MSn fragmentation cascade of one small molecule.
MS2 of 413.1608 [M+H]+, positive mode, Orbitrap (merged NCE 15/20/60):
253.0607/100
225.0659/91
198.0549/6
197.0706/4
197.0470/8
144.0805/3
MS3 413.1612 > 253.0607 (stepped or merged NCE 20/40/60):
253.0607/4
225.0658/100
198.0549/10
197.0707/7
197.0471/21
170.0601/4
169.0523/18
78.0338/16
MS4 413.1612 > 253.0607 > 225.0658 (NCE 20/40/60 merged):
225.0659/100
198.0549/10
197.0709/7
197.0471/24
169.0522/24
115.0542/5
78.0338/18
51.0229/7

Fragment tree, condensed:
C24H21N4O3+ -(C10H12N2)-> C14H9N2O3+ -(CO)-> C13H9N2O2+
Q: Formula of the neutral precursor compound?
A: C24H20N4O3
Q: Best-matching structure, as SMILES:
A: O=C(CN1C(=O)c2cccnc2Oc2ccccc21)NCCc1c[nH]c2ccccc12
